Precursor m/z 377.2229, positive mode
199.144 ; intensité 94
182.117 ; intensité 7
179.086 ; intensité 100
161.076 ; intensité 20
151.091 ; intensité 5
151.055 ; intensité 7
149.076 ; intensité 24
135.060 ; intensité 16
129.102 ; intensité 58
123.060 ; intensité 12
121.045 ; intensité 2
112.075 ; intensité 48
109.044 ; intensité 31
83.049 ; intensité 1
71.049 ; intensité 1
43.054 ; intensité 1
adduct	[M+H]+
neutral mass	376.2162
formula	C21H29FN2O3
diagnostic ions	109.044 = fluorobenzyl
groups	amide; benzene ring; piperidine; aryl fluoride
smiles	CC(C)C(=O)N1CCC(C(=O)NC2(c3ccc(F)cc3)CCOCC2)CC1
name	N-[4-(4-fluorophenyl)oxan-4-yl]-1-(2-methylpropanoyl)piperidine-4-carboxamide
instrument	Orbitrap ID-X
collision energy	NCE 30
